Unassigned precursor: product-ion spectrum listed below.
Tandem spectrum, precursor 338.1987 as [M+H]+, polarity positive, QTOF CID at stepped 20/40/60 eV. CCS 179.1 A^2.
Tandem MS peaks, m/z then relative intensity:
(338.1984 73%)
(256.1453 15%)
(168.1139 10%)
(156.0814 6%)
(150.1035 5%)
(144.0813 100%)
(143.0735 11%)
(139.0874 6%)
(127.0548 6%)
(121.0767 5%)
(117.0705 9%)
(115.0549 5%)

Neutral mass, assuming [M+H]+: 338.1987 - 1.0073 = 337.1914 Da.
Filtering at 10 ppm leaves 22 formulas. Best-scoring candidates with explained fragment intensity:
C16H24FN5O2 +0.1 ppm, 92%
C17H28N3O2P -1.5 ppm, 92%
C18H28ClN3O -2.0 ppm, 84%
C19H23N5O +3.4 ppm, 100%
C16H27N5OS -6.5 ppm, 92%
Scoring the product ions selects C19H23N5O (mass error +3.4 ppm, RDBE 11).
Annotated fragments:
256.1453 C15H18N3O+, loss of C4H6N2
150.1035 C8H12N3+, loss of C11H12N2O
144.0813 C10H10N+, loss of C9H14N4O
143.0735 C10H9N+, loss of C9H15N4O
139.0874 C7H11N2O+, loss of C12H13N3
127.0548 C10H7+, loss of C9H17N5O
115.0549 C9H7+, loss of C10H17N5O
These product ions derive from c1cccc2c(CCNC(=O)CN3CC(n4cc(C)cn4)C3)c[nH]c12, molecular formula C19H23N5O.
